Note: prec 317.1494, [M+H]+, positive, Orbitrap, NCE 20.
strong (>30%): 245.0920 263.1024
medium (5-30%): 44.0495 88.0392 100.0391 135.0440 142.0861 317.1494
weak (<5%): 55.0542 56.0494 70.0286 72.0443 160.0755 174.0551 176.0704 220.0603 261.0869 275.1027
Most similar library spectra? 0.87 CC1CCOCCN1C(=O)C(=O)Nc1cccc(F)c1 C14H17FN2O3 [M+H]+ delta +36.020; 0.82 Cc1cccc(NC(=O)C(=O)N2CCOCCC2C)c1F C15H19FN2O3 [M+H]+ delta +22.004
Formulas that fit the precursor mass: C17H20N2O4 (-0.6 ppm), C14H24ClF3O2 (+1.4 ppm), C9H24N4O6S (+1.5 ppm), C12H21ClN6O2 (+2.1 ppm), C10H17FN8O3 (+4.3 ppm); 23 CHNOPSFCl formulas within 5 ppm
Which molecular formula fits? C17H20N2O4
Determine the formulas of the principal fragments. 263.1024 C13H15N2O4+; 245.0920 C13H13N2O3+; 142.0861 C7H12NO2+; 88.0392 C3H6NO2+; 44.0495 C2H6N+
Compound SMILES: COc1ccccc1-c1cc(C(=O)N2CCOCCC2C)no1
